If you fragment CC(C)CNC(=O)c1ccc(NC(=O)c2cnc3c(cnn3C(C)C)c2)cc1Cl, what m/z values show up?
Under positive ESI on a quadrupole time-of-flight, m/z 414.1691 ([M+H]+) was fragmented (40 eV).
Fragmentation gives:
large (> 30 %): 299.033 [C14H8ClN4O2+] 146.035 [C7H4N3O+] 188.082 [C10H10N3O+] 154.006 [C7H5ClNO+]
medium (5–30 %): 154.990 341.080 [C17H14ClN4O2+]
